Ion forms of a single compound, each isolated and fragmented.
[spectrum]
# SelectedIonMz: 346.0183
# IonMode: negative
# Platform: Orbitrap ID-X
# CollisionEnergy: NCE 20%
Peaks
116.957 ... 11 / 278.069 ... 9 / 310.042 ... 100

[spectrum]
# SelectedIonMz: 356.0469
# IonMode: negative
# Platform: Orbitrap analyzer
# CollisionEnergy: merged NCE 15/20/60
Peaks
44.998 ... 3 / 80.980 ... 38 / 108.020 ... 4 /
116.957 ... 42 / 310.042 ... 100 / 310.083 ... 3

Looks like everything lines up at 311.0489 from 346.0183 as [M+Cl]-, 311.0487 from 356.0469 as [M+HCOO]- neutral.
Formula	C13H14ClN3O2S
Fragments	from the [M+HCOO]- precursor, 310.042 C13H13ClN3O2S-; 116.957 C4H2ClS-; 108.020 C4H2N3O-; 80.980 C4HS-
Smiles	O=C(Nc1cnn(CC2CCCO2)c1)c1ccc(Cl)s1
